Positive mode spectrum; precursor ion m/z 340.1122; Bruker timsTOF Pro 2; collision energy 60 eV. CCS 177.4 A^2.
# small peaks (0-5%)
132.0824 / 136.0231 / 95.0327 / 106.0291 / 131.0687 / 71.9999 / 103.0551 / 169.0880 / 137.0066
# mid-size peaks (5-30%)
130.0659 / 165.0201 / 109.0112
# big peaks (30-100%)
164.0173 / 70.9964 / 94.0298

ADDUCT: [M+H]+
PRECURSOR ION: C18H18N3O2S+
FORMULA: C18H17N3O2S
NAME: 2-{[2-(furan-3-yl)-1,3-thiazol-4-yl]methyl}-1,2,3,4-tetrahydroisoquinoline-1-carboxamide
SMILES: NC(=O)C1c2ccccc2CCN1Cc1csc(-c2ccoc2)n1
